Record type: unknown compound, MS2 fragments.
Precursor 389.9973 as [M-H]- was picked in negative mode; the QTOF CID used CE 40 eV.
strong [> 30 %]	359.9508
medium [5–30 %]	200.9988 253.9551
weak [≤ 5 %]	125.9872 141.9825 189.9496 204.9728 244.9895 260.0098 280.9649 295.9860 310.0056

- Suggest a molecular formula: C15H15Cl2NO5S
- Putative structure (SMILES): COc1cc(S(=O)(=O)Nc2cc(OC)c(Cl)cc2OC)ccc1Cl
- Which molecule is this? 4-chloro-N-(4-chloro-2,5-dimethoxyphenyl)-3-methoxybenzene-1-sulfonamide
